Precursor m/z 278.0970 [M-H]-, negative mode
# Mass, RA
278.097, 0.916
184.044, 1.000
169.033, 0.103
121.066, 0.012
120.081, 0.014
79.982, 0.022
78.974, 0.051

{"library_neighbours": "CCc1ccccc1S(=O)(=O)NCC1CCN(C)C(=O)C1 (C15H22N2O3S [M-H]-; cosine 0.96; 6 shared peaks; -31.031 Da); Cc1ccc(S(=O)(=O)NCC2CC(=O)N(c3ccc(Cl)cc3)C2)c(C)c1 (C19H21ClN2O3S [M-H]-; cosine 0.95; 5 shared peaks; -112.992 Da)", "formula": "C13H17N3O2S", "fragments": "184.044 C8H10NO2S-; 169.033 C8H9O2S-; 78.974 HNO2S-", "groups": "sulfonamide, benzene ring, pyrazole", "smiles": "CCc1ccccc1S(=O)(=O)NCCc1cn[nH]c1", "instrument": "Bruker timsTOF Pro 2", "collision_energy": "20/40/60 eV combined", "ccs": "164.1"}
